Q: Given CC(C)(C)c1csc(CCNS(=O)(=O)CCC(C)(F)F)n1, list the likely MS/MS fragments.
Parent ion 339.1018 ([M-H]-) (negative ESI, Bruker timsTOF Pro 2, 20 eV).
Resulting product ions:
247.058:999 339.102:596 319.096:348 154.070:341 183.096:115 218.032:49
